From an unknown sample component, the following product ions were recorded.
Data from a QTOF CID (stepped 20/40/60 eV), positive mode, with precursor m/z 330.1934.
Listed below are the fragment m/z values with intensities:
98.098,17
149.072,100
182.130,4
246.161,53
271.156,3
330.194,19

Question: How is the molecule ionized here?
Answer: [M+H]+
Question: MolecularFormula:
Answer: C17H23N5O2
Question: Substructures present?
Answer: amide, pyrazole
Question: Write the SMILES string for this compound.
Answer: Cc1nc(C2CCCCCN2C(=O)c2[nH]nc3c2CCCC3)no1
